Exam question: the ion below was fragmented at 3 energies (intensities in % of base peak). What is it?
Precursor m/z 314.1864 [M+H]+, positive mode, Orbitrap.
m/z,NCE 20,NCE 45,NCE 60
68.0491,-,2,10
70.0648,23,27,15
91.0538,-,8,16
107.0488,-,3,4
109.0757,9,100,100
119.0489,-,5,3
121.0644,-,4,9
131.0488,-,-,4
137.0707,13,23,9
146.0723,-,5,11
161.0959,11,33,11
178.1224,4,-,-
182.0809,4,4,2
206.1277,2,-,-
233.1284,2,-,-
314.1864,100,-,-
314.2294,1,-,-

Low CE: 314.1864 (C18H24N3O2+) most intense. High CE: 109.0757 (C6H9N2+) most intense.
Q: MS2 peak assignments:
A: 161.0959 C11H13O+; 137.0707 C7H9N2O+; 109.0757 C6H9N2+; 91.0538 C7H7+; 70.0648 C4H8N+
Q: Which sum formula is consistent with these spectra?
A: C18H23N3O2
Q: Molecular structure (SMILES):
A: COc1ccc(C2CCCN2C(=O)Cc2c(C)n[nH]c2C)cc1
